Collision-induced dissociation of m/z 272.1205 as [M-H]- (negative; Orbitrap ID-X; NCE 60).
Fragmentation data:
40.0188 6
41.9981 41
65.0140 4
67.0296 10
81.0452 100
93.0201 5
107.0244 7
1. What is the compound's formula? C15H16FN3O
2. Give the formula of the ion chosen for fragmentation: C15H15FN3O-
3. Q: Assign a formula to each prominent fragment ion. 107.0244 C5H3N2O-, 81.0452 C4H5N2-, 67.0296 C3H3N2-, 65.0140 C3HN2-, 41.9981 CNO-, 40.0188 C2H2N-
4. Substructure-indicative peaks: 41.9981 = cyanate
5. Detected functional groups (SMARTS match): amide; benzene ring; pyrazole; aryl fluoride
6. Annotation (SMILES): CC1(c2ccc(F)cc2)CC1NC(=O)Cc1ccn[nH]1
